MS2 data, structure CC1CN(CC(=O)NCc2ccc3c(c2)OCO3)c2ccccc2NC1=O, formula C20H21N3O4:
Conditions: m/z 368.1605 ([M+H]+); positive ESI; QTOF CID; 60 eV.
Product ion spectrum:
- below 5%: 119.060 [C7H7N2+] 159.092 [C10H11N2+]
- 5-30%: 77.039 [C6H5+] 79.054 [C6H7+] 92.049 [C6H6N+] 105.034 [C7H5O+] 133.077 [C8H9N2+]
- above 30% of base peak: 135.045 [C8H7O2+]
Collision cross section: 193.6
